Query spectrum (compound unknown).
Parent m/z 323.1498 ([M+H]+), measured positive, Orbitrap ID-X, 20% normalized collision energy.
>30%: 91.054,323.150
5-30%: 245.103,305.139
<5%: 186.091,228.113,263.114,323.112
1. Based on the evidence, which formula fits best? C18H18N4O2
2. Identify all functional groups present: lactam, benzene ring, pyrazole
3. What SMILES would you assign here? O=c1c2ccnn2ccn1CC1CC(=O)N(Cc2ccccc2)C1
